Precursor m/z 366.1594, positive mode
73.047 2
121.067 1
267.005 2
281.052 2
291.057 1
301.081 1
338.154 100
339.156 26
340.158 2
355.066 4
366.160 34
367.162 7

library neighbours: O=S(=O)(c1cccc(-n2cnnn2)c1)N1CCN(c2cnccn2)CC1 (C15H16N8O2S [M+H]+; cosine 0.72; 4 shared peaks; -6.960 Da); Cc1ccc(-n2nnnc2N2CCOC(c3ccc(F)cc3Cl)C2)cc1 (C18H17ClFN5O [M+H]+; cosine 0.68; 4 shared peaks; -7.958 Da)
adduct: [M+Na]+
candidate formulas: C10H24F2N7O2P (+1.3 ppm), C19H22FN3O2 (+1.7 ppm), C14H22F5N3O (+5.5 ppm); 43 CHNOPSFCl formulas within 10 ppm
formula: C19H22FN3O2
groups: amide, benzene ring, aryl fluoride, alkyne
smiles: C#CCCC1(CCC(=O)NC2CC(C)(C)Oc3cc(F)ccc32)N=N1
instrument: Bruker timsTOF Pro 2
collision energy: 20 eV
ccs: 178.5
